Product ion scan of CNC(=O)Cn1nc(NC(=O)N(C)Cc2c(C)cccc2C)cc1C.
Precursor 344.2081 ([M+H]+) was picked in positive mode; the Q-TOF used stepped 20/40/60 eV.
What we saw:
strong (>30%): 119.086 [C9H11+]
medium (5-30%): 91.055 [C7H7+] 344.208 [C18H26N5O2+] 287.187 [C16H23N4O+]
weak (<5%): 117.070 [C9H9+] 181.109 [C8H13N4O+] 103.055 [C8H7+] 104.062 [C8H8+] 313.166 [C17H21N4O2+] 77.039 [C6H5+]
CCS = 186.2
